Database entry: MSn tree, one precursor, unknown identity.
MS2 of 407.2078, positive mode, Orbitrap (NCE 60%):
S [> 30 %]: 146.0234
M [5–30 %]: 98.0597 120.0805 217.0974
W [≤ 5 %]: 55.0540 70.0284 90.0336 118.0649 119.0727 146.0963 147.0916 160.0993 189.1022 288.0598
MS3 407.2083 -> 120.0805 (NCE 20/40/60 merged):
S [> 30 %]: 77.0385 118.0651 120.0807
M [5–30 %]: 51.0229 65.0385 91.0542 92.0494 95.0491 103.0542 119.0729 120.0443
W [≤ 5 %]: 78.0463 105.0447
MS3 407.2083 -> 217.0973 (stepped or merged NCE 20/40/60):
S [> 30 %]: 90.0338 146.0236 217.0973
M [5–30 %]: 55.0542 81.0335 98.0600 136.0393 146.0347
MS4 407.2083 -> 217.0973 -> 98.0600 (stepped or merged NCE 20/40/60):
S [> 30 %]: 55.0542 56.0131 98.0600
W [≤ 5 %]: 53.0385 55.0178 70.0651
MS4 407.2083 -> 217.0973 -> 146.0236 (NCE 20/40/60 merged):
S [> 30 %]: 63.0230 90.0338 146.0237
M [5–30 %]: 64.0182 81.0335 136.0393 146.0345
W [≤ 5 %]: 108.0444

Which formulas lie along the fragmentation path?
C23H27N4O3+ -(C15H17N3O3)-> C8H10N+
C23H27N4O3+ -(C11H14N2O)-> C12H13N2O2+ -(C7H5NO)-> C5H8NO+
C23H27N4O3+ -(C11H14N2O)-> C12H13N2O2+ -(C4H9N)-> C8H4NO2+
Question: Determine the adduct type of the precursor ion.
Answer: [M+H]+
Question: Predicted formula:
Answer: C23H26N4O3
Question: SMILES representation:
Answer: c1(N2CCN(C(=O)C(=O)Nc3ccc(C(=O)N4CCCC4)cc3)CC2)ccccc1
